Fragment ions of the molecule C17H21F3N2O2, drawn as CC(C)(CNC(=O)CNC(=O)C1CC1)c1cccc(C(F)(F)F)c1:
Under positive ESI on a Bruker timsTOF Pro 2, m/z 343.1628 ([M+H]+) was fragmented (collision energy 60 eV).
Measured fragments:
159.0426|1000,69.0339|338,109.0454|153,133.0450|48,153.0512|33,173.0585|28,98.0604|27,139.0353|23,136.0559|23
